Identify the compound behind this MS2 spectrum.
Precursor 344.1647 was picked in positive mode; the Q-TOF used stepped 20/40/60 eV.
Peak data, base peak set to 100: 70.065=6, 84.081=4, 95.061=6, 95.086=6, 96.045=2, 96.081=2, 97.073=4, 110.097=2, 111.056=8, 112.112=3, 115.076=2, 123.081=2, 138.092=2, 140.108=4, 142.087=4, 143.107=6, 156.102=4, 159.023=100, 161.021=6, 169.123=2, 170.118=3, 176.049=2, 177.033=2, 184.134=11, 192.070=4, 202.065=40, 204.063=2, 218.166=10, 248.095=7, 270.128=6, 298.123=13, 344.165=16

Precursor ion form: [M+H]+. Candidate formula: C15H25N3O4S. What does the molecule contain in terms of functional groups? ester, sulfonamide, piperidine, pyrazole. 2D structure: CCOC(=O)C1CCC(C)N(S(=O)(=O)c2cnn(C)c2C)C1C. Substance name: rac-ethyl (2R,3R,6S)-1-[(1,5-dimethyl-1H-pyrazol-4-yl)sulfonyl]-2,6-dimethylpiperidine-3-carboxylate.
